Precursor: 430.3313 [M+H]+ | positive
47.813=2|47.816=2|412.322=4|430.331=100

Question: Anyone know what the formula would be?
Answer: C27H43NO3
Question: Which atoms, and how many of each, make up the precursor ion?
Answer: C27H44NO3+
Question: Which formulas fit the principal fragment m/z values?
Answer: 412.322 C27H42NO2+
Question: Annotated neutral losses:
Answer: H2O (water) to 412.322
Question: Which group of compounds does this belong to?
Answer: Lipids and lipid-like molecules > Steroids and steroid derivatives > Steroidal alkaloids
Question: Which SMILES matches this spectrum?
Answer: CC1CCC2N(C1)CC1C3CC4C(CC(=O)C5CC(O)CCC54C)C3CCC1C2(C)O
Question: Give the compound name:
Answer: Yubeinine
Question: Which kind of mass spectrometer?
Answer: Orbitrap ID-X
Question: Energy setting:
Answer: NCE 20
